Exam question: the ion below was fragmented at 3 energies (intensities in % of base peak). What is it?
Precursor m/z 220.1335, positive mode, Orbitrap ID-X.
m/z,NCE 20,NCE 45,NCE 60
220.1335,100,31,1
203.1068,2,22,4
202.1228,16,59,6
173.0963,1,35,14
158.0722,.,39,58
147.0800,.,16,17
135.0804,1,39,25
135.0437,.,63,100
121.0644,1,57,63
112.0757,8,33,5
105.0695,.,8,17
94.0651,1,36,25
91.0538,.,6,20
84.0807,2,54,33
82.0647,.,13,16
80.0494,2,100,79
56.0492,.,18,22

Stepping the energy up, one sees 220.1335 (C13H18NO2+) lose its lead to 135.0437 (C8H7O2+).
1. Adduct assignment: [M+H]+
2. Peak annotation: 203.1068 C13H15O2+, 202.1228 C13H16NO+, 173.0963 C12H13O+, 158.0722 C11H10O+, 147.0800 C10H11O+, 135.0804 C9H11O+, 135.0437 C8H7O2+, 121.0644 C8H9O+
3. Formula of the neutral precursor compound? C13H17NO2
4. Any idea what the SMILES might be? COc1ccc(C(=O)C2CCNCC2)cc1
5. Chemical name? (4-methoxyphenyl)(piperidin-4-yl)methanone
